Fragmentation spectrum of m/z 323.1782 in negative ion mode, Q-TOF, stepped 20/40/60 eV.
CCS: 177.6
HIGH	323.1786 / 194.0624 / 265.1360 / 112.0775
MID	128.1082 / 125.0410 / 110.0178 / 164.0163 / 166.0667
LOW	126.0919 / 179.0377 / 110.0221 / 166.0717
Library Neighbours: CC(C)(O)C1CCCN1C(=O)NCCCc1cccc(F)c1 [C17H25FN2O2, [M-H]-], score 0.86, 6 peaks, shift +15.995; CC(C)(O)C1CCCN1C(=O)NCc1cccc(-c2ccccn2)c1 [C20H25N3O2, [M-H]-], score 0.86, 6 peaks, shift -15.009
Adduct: [M-H]-
Candidate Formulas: C17H25FN2O3 (+1.7 ppm), C15H27F3N2S (+2.4 ppm), C12H29ClN6S (-2.5 ppm), C25H24 (-7.2 ppm), C12H23F3N6O (-9.5 ppm); 27 CHNOPSFCl formulas within 10 ppm
Formula: C17H25FN2O3
Fragments: 265.1360 C14H18FN2O2-; 194.0624 C10H9FNO2-; 112.0775 C6H10NO-
Smiles: COc1cc(C(C)NC(=O)N2CCCC2C(C)(C)O)ccc1F
